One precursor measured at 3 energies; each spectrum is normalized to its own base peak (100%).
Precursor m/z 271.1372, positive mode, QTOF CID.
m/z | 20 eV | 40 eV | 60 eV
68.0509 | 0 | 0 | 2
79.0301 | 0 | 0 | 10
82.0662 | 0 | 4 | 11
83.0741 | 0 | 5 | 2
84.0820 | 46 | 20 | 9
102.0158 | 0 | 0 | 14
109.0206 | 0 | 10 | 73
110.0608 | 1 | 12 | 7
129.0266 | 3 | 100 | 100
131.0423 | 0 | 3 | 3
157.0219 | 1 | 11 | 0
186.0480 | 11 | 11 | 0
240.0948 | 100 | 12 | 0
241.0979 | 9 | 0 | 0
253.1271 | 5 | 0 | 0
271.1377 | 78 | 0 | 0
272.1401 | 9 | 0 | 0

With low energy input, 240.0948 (C11H12F2N3O+) is the prominent product ion; with high energy input, 129.0266 (C5H3F2N2+) is.
Determine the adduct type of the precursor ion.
[M+H]+
Anyone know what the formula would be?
C12H16F2N4O
Annotation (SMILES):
CNC1CCCN(C(=O)c2cc(C(F)F)ncn2)C1
